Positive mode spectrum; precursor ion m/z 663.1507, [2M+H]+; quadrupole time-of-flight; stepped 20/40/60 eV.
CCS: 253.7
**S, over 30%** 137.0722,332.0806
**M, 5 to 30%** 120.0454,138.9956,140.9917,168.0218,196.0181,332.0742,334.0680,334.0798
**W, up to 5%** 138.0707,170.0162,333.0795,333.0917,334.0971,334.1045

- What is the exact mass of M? 331.0724
- What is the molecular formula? C16H14ClN3O3
- Structure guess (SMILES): c1ccc(Cl)cc1C(=O)NCC(=O)Nc1ccc(C(N)=O)cc1
- Chemical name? 4-{2-[(3-chlorophenyl)formamido]acetamido}benzamide
